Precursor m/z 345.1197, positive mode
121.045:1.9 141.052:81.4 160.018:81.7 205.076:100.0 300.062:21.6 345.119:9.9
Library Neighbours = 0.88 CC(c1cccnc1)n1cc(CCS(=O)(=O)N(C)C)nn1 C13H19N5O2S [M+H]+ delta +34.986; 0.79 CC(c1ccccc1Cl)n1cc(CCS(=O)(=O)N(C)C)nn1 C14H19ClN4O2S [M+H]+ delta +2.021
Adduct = [M+H]+
Formula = C14H18F2N4O2S
Fragments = 300.062 C12H12F2N3O2S+; 141.052 C8H7F2+
Neutral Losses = C2H7N (dimethylamine or ethylamine) to 300.062
Groups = sulfonamide; benzene ring; aryl fluoride
Smiles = CC(c1ccc(F)cc1F)n1cc(CCS(=O)(=O)N(C)C)nn1
Name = 2-{1-[(1S)-1-(2,4-difluorophenyl)ethyl]-1H-1,2,3-triazol-4-yl}-N,N-dimethylethane-1-sulfonamide
Instrument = Bruker timsTOF Pro 2
Collision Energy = 20 eV
Ccs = 177.3
